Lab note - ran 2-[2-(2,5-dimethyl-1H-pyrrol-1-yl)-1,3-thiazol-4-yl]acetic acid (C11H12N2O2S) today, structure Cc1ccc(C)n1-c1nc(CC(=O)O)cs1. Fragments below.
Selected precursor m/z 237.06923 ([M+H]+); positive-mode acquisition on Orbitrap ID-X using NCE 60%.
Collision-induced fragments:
Product m/z|Relative
44.97915|0.38
70.99465|1.00
94.06481|0.24
106.06481|0.04
119.06012|0.08
120.06798|0.07
120.08043|0.03
121.07577|0.66
130.06492|0.05
131.07274|0.07
147.09151|0.06
149.02921|0.05
150.03696|0.04
157.07587|0.03
164.05275|0.03
191.06372|0.07
